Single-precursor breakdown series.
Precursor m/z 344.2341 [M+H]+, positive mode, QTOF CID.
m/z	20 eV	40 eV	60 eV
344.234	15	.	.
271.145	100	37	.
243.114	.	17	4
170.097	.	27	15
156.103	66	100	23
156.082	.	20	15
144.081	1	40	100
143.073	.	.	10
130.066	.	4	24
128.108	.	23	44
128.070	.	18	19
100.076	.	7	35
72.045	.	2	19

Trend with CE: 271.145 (C16H19N2O2+) dominant early, 144.081 (C10H10N+) dominant late.
1. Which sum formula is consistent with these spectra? C20H29N3O2
2. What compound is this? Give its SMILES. CCN(CC)C(=O)CCC(=O)N1CCCN2c3ccccc3CC2C1
